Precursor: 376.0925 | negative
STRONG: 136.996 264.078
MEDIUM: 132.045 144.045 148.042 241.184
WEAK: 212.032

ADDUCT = [M-H]-
CANDIDATE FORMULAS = C21H16FN3OS (-0.1 ppm), C11H14F3N9OS (+1.0 ppm), C17H19ClF3NO3 (-2.1 ppm), C18H14F3N3O3 (+2.8 ppm), C12H16FN5O8 (+3.9 ppm); 129 CHNOPSFCl formulas within 10 ppm
FORMULA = C18H14F3N3O3
RDBE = 12
SMILES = O=C(Nc1ccc(C)cc1OC)c1ccc(-c2noc(C(F)(F)F)n2)cc1
INSTRUMENT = Bruker timsTOF Pro 2
COLLISION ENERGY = 40 eV
CCS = 189.6
